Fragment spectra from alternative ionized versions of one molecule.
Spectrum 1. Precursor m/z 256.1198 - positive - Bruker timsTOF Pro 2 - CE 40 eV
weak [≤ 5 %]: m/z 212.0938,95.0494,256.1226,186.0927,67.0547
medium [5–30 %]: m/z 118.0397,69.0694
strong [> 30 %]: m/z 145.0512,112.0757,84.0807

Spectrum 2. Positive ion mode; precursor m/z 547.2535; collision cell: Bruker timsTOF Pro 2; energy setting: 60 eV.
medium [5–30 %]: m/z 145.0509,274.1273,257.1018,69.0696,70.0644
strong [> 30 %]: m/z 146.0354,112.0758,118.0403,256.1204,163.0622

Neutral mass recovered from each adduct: 273.1231 from 256.1198 as [M+H-H2O]+, 273.1231 from 547.2535 as [2M+H]+.
- Which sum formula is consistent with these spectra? C13H15N5O2
- Determine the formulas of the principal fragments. from the [M+H-H2O]+ precursor, 145.0512 C7H5N4+; 118.0397 C6H4N3+; 112.0757 C6H10NO+; 84.0807 C5H10N+; 69.0694 C5H9+
- Give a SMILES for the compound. O=C1CCC(NC(=O)c2ccc3nc[nH]c3n2)C(C)N1
- Which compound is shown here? N-(2-methyl-6-oxopiperidin-3-yl)-3H-imidazo[4,5-b]pyridine-5-carboxamide
